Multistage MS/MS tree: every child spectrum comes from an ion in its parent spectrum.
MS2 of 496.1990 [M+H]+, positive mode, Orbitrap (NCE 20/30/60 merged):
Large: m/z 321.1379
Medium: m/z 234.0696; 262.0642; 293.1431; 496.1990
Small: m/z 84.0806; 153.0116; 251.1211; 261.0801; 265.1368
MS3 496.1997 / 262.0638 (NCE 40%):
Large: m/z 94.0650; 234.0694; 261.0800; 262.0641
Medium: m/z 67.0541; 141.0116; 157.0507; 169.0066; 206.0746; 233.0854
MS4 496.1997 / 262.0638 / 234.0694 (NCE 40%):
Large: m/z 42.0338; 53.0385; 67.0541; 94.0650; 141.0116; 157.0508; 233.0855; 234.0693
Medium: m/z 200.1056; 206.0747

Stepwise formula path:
C23H29F3N5O2S+, minus C11H17F3N2 gives C12H12N3O2S+, minus CO gives C11H12N3OS+
{"formula": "C23H28F3N5O2S", "smiles": "CCCNC(=O)C1CCCN(c2ccc(SCC(=O)NCc3ccc(C(F)(F)F)cc3)nn2)C1"}
